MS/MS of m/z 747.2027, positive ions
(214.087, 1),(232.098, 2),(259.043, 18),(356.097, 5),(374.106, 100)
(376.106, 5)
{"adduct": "[2M+H]+", "formula": "C19H19NO5S", "fragments": "374.106 C19H20NO5S+; 259.043 C14H11O3S+", "name": "1-{3-[(benzenesulfonyl)methyl]benzoyl}pyrrolidine-3-carboxylic acid", "smiles": "O=S(=O)(Cc1cccc(C(=O)N2CCC(C(=O)O)C2)c1)c1ccccc1", "instrument": "Bruker timsTOF Pro 2", "collision_energy": "40 eV", "ccs": "259.4"}
